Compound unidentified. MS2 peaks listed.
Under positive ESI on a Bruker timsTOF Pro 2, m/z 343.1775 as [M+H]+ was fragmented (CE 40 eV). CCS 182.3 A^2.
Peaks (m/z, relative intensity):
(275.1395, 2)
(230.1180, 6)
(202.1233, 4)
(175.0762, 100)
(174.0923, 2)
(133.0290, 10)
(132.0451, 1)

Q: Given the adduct [M+H]+, what is the neutral mass? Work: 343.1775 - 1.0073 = 342.1702 Da.
Candidates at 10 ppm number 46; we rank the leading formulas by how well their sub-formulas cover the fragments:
C11H22N10OS +1.0 ppm, 100%
C18H22N4O3 +3.0 ppm, 100%
C13H23ClN8O +5.5 ppm, 100%
C12H23N8O2P +6.0 ppm, 100%
Parsimony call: C18H22N4O3 (+3.0 ppm, RDBE 10) beats C11H22N10OS, which covers the fragments equally but needs more heteroatom kinds.
Fragment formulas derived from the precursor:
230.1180 C14H16NO2+, loss of C4H7N3O
202.1233 C13H16NO+, loss of C5H7N3O2
175.0762 C11H11O2+, loss of C7H12N4O
133.0290 C8H5O2+, loss of C10H18N4O
Putative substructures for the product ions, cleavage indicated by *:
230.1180 *CC(*)(C)NC(=O)c1cccc2c1OCC2(C)C
175.0762 *C(=O)c1cccc2c1OCC2(C)C
Assigned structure CC(Cn1cccn1)(NC(=O)c1cccc2c1OCC2(C)C)C(N)=O; molecular formula C18H22N4O3.
